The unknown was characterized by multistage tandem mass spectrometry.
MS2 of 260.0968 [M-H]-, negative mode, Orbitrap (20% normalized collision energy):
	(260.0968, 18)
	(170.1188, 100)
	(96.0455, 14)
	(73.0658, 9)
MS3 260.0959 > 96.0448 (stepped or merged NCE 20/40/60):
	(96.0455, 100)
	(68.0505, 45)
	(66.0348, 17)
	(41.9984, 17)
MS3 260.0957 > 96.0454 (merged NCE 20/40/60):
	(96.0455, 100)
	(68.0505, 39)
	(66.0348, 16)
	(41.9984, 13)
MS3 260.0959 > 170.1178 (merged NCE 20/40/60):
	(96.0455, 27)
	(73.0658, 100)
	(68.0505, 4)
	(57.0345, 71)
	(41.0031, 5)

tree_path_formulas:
C11H18NO4S- -(C6H12O3S)-> C5H6NO-
C11H18NO4S- -(C6H12O3S)-> C5H6NO-
C11H18NO4S- -(C2H2O2S)-> C9H16NO2-
{"formula": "C11H19NO4S", "class": "Carboxylic acids and derivatives", "smiles": "CC(C)(C)OC(=O)N1CSC(C)(C)C1C(=O)O", "name": "(R)-3-(tert-Butoxycarbonyl)-5,5-dimethylthiazolidine-4-carboxylic acid"}
